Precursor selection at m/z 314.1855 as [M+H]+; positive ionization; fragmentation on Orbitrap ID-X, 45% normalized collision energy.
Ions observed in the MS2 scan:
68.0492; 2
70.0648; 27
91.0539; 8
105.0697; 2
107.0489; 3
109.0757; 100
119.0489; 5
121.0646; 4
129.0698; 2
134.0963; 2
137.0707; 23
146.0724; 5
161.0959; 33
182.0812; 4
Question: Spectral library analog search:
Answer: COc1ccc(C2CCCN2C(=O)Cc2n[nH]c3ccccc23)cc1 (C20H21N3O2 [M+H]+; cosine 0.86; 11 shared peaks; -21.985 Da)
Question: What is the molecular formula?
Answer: C18H23N3O2
Question: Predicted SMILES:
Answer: COc1ccc(C2CCCN2C(=O)Cc2c(C)n[nH]c2C)cc1
